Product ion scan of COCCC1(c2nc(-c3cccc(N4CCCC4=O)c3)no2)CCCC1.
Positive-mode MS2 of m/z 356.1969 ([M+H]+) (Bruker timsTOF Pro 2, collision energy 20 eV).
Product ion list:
356.1974 / 84%
324.1712 / 100%
296.1770 / 100%
267.1508 / 14%
253.1347 / 3%
214.0983 / 12%
202.0981 / 5%
187.0875 / 3%
177.1033 / 4%
155.1073 / 4%
127.1125 / 13%
110.0969 / 2%
95.0859 / 29%
